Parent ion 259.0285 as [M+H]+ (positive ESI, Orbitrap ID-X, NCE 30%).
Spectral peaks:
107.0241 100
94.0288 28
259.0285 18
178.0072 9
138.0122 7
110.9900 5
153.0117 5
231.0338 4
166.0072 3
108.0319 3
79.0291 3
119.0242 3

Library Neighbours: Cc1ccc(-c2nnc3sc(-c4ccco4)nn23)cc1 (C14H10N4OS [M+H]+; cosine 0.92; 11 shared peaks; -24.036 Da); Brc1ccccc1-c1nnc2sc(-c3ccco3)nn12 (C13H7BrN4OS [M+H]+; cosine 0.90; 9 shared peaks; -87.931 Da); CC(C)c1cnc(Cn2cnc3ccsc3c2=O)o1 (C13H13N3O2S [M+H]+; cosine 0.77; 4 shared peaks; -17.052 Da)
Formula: C11H6N4O2S
Smiles: c1coc(-c2nn3c(-c4ccco4)nnc3s2)c1
